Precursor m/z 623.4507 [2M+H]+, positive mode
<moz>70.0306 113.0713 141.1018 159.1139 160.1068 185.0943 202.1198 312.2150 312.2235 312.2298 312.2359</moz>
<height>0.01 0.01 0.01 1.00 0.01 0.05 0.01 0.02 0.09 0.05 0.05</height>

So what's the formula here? C16H29N3O3
Sum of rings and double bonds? 4
Proposed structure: CCOC(=O)N1CCN(C(=O)NC2CCC(C)CC2C)CC1
Name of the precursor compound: ethyl 4-[(2,4-dimethylcyclohexyl)carbamoyl]piperazine-1-carboxylate
Instrument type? Bruker timsTOF Pro 2
Which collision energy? 40 eV
CCS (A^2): 267.7
